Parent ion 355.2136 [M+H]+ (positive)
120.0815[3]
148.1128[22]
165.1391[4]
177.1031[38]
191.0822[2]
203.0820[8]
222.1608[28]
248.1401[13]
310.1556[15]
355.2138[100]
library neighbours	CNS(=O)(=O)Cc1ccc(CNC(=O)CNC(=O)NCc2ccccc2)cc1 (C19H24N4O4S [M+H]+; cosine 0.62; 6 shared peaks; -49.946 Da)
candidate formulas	C20H26N4O2 (+2.1 ppm), C15H26F4N4O (+5.8 ppm), C18H36Cl2O2 (-8.2 ppm); 39 CHNOPSFCl formulas within 10 ppm
formula	C20H26N4O2
smiles	CN(C)CC(NC(=O)CNC(=O)NCc1ccccc1)c1ccccc1
instrument	Bruker timsTOF Pro 2
collision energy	20 eV
ccs	185.4
